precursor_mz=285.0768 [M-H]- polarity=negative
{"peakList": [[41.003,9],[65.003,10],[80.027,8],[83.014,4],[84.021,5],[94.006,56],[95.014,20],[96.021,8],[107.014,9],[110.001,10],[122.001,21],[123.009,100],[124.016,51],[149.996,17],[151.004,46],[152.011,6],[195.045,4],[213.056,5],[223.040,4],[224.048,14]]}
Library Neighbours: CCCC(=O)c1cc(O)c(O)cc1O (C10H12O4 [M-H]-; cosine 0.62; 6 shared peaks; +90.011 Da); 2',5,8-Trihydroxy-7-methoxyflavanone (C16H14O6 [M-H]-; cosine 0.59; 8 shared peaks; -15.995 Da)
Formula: C16H14O5
Rdbe: 10
Np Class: Shikimates and Phenylpropanoids / Flavonoids
Name: 7-Hydroxy-6-methoxydihydroflavonol
Smiles: COc1cc2c(cc1O)OC(c1ccccc1)C(O)C2=O
Instrument: Orbitrap ID-X
Collision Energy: 60% (normalized)
